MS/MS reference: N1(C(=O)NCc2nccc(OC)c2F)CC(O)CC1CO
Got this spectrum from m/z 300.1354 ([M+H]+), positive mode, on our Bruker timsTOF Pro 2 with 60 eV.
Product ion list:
ions:
- [78.0342, 19]
- [80.0136, 4]
- [80.0500, 3]
- [82.0659, 7]
- [83.0292, 10]
- [90.0341, 4]
- [92.0497, 5]
- [97.0325, 3]
- [99.0244, 2]
- [100.0768, 3]
- [106.0289, 19]
- [110.0410, 9]
- [112.0562, 6]
- [113.0397, 3]
- [120.0448, 4]
- [125.0280, 3]
- [128.0513, 2]
- [140.0510, 100]
CCS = 165.8
